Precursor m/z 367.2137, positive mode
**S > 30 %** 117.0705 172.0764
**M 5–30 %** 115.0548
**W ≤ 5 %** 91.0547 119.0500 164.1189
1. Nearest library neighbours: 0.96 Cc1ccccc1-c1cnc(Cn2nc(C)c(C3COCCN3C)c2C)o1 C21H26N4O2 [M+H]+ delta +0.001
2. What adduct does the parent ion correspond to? [M+H]+
3. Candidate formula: C21H26N4O2
4. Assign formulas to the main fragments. 172.0764 C11H10NO+, 91.0547 C7H7+
5. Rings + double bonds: 11
6. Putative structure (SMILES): Cc1ccc(-c2cnc(Cn3nc(C)c(C4COCCN4C)c3C)o2)cc1
7. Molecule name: 3-(3,5-dimethyl-1-{[5-(4-methylphenyl)-1,3-oxazol-2-yl]methyl}-1H-pyrazol-4-yl)-4-methylmorpholine
8. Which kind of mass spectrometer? Bruker timsTOF Pro 2
9. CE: 40 eV
10. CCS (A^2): 199.8
